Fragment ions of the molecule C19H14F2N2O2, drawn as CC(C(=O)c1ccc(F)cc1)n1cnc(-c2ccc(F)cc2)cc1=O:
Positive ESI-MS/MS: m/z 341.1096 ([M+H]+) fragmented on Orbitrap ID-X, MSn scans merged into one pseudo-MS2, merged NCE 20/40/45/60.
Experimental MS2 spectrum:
Peak m/z	INTENSITY	label
44.0131	6
70.0286	6
71.0239	7
75.0228	12	C6H3+
77.0385	6	C6H5+
103.0541	13	C8H7+
109.0447	7	C7H6F+
121.0447	25	C8H6F+
122.0399	10
123.0239	6	C7H4FO+
123.0602	13	C8H8F+
129.0446	7
147.0239	19
164.0505	25
191.0614	100	C10H8FN2O+
341.1093	55	C19H15F2N2O2+
